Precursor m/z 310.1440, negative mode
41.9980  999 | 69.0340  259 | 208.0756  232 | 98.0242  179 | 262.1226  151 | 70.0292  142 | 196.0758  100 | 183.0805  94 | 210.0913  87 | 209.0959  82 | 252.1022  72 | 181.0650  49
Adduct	[M-H]-
Candidate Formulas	C14H30ClNS2 (+1.5 ppm), C12H18FN7O2 (+2.2 ppm), C19H21NO3 (-2.8 ppm); 15 CHNOPSFCl formulas within 5 ppm
Formula	C19H21NO3
Precursor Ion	C19H20NO3-
Groups	amide; alcohol; benzene ring
Smiles	O=C(NCC1(O)CCOCC1)c1ccc(-c2ccccc2)cc1
Instrument	Orbitrap ID-X
Collision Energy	NCE 60%
